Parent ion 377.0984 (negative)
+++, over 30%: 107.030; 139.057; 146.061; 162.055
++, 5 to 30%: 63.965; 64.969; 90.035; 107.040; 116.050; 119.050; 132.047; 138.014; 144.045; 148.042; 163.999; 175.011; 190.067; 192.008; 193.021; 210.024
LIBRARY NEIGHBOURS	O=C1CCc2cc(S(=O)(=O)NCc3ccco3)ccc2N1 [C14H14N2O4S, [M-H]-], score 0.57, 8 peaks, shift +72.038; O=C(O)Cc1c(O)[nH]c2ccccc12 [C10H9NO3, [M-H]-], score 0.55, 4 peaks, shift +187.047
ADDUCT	[M-H]-
CANDIDATE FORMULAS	C18H19FN2O4S (+1.9 ppm), C21H18F4S (-2.3 ppm), C26H18OS (-5.7 ppm); 152 CHNOPSFCl formulas within 10 ppm
FORMULA	C18H19FN2O4S
FRAGMENTS	146.061 C9H8NO-, 144.045 C9H6NO-, 139.057 C8H8FO-, 107.030 C7H4F-, 64.969 HO2S-
SMILES	COCc1cc(CNS(=O)(=O)c2ccc3c(c2)C(=O)NCC3)ccc1F
INSTRUMENT	Bruker timsTOF Pro 2
COLLISION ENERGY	60 eV
CCS	186.6
